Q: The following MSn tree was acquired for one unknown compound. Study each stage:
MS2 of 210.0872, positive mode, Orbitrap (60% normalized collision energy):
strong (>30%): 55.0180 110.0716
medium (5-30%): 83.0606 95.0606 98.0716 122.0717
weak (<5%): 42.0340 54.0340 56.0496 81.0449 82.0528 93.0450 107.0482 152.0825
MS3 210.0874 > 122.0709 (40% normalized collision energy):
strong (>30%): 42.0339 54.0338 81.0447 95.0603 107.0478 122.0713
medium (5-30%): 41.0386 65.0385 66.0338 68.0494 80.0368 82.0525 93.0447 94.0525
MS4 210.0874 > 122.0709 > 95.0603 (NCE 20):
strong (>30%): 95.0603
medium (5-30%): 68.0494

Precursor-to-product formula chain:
C9H12N3O3+ -(C3H4O3)-> C6H8N3+ -(CHN)-> C5H7N2+
ADDUCT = [M+H]+
FORMULA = C9H11N3O3
SMILES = Cc1cc2n(n1)CCC(=O)N2CC(=O)O
NAME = 2-{2-methyl-5-oxo-4H,5H,6H,7H-pyrazolo[1,5-a]pyrimidin-4-yl}acetic acid
